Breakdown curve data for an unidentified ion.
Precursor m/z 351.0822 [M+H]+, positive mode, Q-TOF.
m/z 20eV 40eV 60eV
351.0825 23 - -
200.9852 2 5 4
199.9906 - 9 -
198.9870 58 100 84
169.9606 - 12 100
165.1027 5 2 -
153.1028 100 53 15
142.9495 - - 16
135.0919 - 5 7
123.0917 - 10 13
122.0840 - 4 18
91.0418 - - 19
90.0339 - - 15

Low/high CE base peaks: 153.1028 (C8H13N2O+) / 169.9606 (C6H5BrN+).
Formula: C15H19BrN4O
Smiles: Cc1cc(NCC2CCOC2c2ccnn2C)ncc1Br
